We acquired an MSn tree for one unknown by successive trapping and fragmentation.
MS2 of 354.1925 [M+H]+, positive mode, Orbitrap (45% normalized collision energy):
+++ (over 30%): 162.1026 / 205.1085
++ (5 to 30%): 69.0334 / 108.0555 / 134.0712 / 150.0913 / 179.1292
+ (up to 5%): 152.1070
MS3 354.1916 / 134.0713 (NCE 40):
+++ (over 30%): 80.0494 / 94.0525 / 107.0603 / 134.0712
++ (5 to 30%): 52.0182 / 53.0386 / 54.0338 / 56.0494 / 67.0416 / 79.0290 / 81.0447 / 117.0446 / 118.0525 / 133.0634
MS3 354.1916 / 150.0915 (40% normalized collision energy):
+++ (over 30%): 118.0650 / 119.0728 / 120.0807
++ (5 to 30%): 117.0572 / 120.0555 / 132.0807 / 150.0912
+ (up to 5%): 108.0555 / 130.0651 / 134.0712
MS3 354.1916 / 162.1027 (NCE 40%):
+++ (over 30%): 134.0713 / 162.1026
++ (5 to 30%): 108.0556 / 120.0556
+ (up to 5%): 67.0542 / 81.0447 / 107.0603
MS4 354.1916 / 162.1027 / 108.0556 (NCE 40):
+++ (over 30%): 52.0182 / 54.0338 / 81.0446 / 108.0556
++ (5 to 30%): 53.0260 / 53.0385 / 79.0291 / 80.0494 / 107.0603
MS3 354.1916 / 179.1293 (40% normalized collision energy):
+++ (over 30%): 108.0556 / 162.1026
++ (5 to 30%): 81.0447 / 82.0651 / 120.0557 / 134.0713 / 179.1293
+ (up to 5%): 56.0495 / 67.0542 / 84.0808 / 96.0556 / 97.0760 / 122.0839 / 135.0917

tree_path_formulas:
C19H24N5O2+, minus C12H16N2O2 gives C7H8N3+
C19H24N5O2+, minus C10H12N4O gives C9H12NO+
C19H24N5O2+, minus C10H12N2O2 gives C9H12N3+, minus C4H6 gives C5H6N3+
C19H24N5O2+, minus C10H9NO2 gives C9H15N4+
- Deduce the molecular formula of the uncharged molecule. C19H23N5O2
- Canonical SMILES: O=C(NC1CCCN(c2cccnn2)C1)C1CCOC1c1cccnc1
